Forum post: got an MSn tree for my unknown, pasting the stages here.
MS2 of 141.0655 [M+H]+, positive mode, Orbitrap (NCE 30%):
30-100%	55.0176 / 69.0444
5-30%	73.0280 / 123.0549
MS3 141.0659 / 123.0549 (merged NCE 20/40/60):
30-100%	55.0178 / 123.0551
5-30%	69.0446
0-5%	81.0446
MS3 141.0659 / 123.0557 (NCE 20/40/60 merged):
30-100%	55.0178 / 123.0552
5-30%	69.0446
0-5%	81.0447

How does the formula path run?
C6H9N2O2+, minus H2O gives C6H7N2O+
C6H9N2O2+, minus H2O gives C6H7N2O+
What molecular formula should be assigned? C6H8N2O2
Which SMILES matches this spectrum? c1ccn(CCC(=O)O)n1
